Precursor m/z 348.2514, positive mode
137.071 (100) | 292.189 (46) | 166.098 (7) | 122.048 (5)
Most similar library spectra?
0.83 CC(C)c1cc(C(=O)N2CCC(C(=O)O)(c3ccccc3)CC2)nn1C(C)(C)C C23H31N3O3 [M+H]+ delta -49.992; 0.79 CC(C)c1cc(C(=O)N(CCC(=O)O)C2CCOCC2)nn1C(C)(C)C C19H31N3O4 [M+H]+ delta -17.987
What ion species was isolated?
[M+H]+
Chemical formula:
C17H29N7O
Determine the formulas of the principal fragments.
292.189 C13H22N7O+; 166.098 C8H12N3O+; 137.071 C7H9N2O+
Give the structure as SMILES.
CCCCn1nnnc1CNC(=O)c1cc(C(C)C)n(C(C)(C)C)n1
Which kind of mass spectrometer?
Bruker timsTOF Pro 2
Collision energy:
20/40/60 eV combined
CCS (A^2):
194.6
